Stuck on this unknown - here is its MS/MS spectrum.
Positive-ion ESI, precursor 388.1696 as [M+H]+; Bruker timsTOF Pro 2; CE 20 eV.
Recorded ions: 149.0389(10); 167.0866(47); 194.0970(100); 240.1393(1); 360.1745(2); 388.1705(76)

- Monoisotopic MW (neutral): 387.1617
- Deduce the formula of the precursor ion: C20H26N3O3S+
- m/z 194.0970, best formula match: C14H12N+
- What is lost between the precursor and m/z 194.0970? C6H14N2O3S
- Which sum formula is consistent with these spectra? C20H25N3O3S
- Calculate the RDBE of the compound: 10
- Proposed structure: c1cc(-c2ccccc2)ccc1CC(=O)N1CCN(S(=O)(=O)N(C)C)CC1
